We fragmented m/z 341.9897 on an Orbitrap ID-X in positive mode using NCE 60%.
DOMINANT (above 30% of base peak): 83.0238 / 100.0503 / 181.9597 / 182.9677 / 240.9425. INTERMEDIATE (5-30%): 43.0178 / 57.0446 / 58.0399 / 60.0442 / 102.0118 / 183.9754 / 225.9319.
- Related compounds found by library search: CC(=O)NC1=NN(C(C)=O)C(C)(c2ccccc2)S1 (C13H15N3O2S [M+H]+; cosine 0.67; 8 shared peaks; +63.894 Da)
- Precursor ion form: [M+H]+
- Uncharged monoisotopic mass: 340.9834
- Formula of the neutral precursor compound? C12H12BrN3O2S
- Predicted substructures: amide; thioether; benzene ring; aryl bromide
- In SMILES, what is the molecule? CC(=O)NC1=NN(C(C)=O)C(c2ccc(Br)cc2)S1
